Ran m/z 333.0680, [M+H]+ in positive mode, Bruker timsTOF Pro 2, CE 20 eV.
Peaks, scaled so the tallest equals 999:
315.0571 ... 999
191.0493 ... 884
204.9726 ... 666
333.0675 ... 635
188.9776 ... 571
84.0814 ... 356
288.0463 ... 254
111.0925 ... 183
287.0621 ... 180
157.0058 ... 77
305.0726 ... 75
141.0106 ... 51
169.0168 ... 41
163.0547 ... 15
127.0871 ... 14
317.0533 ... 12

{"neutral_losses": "H2O (water) to 315.0571, CH3NO (formamide (or NH3 + CO)) to 288.0463", "formula": "C13H17ClN2O4S", "smiles": "C1(=O)NCCCCC1NS(=O)(=O)c1ccc(OC)c(Cl)c1"}
